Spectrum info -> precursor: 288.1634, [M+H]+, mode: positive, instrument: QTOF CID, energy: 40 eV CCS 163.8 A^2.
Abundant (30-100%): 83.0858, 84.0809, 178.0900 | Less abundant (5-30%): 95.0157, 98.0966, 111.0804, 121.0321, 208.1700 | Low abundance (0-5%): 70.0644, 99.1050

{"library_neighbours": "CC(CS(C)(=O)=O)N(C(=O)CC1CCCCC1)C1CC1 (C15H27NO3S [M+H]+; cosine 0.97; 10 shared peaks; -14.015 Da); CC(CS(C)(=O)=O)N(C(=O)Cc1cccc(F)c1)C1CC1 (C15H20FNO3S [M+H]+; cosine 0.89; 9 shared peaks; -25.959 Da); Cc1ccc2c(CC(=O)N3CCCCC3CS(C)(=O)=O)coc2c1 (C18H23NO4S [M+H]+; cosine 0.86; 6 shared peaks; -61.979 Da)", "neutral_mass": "287.1555", "formula": "C14H25NO3S", "smiles": "CC(CS(C)(=O)=O)N(C(=O)CC1CCCC1)C1CC1"}
